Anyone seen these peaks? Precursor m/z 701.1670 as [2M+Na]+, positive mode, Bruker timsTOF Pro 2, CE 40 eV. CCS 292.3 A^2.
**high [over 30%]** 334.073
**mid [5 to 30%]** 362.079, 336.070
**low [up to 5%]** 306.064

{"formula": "C17H14ClN5O", "rdbe": "13"}
